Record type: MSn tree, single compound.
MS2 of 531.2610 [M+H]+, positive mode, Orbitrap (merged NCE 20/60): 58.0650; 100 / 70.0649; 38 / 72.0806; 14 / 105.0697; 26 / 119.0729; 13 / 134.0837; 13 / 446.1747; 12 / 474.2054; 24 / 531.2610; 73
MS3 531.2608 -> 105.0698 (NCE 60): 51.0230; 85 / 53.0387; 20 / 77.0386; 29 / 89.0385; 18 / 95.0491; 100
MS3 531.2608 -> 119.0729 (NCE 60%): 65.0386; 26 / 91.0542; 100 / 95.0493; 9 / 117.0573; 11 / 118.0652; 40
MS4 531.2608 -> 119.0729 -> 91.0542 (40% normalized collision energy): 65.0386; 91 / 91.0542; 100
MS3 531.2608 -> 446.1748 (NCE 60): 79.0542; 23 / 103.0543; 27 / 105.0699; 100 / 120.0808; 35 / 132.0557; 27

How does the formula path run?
C31H31N8O+ -(C23H22N8O)-> C8H9+
C31H31N8O+ -(C23H22N7O)-> C8H9N+ -(CH2N)-> C7H7+
C31H31N8O+ -(C5H11N)-> C26H20N7O+
FORMULA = C31H30N8O
SMILES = Cc1cccc(C)c1-n1c(=O)c2cnc(Nc3ccc(N4CCN(C)CC4)cc3)nc2n2c3ccccc3nc12
NAME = Lck Inhibitor
